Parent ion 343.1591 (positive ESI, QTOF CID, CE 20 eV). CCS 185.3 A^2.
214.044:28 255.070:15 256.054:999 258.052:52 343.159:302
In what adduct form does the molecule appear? [M+H]+
Exact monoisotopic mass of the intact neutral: 342.1514
Formula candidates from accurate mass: C18H22N4OS (+1.1 ppm), C14H28ClFN2O2S (-7.5 ppm), C11H23FN4O7 (-9.5 ppm); 54 CHNOPSFCl formulas within 10 ppm
Which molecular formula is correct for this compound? C18H22N4OS
Formula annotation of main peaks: 256.054 C13H10N3OS+
Write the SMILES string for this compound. c12ccccc1n1c(SCC(=O)NC(CC)CC)nnc1cc2C
